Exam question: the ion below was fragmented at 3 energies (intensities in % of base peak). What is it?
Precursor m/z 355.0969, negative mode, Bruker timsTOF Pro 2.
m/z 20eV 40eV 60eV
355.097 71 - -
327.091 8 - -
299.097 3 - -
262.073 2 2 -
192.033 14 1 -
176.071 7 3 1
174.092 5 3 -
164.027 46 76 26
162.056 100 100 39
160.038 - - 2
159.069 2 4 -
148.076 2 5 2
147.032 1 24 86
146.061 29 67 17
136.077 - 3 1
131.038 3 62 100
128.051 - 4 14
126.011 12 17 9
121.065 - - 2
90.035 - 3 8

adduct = [M-H]-
fragments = 192.033 C9H7ClN3-; 162.056 C9H8NO2-; 146.061 C9H8NO-; 128.051 C9H6N-
formula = C18H17ClN4O2
smiles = CCc1ccc(O)c(NC(=O)c2nnn(-c3ccccc3Cl)c2C)c1
